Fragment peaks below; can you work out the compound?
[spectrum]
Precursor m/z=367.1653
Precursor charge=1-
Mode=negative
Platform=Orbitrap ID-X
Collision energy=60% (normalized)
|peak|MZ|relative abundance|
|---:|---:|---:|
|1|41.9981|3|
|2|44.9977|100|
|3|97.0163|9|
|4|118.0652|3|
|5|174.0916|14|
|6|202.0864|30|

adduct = [M+HCOO]-
formula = C20H22N2O2
smiles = Cc1ccc(N2CC(C(=O)NC(C)c3ccccc3)CC2=O)cc1
